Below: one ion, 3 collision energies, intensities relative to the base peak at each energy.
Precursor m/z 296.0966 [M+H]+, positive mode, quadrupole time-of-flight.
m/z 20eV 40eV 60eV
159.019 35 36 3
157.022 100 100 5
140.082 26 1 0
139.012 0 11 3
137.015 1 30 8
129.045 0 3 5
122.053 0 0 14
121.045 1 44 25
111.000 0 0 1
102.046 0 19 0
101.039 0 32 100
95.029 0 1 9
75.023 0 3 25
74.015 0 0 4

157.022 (C8H7ClF+) rules the low-energy spectrum, and 101.039 (C8H5+) rules the high-energy one.
Question: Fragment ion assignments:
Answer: 157.022 C8H7ClF+, 140.082 C6H10N3O+, 137.015 C8H6Cl+, 122.053 C8H7F+, 121.045 C8H6F+, 101.039 C8H5+, 75.023 C6H3+
Question: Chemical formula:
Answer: C14H15ClFN3O
Question: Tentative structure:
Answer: CC(NCc1noc(C2CC2)n1)c1ccc(F)cc1Cl
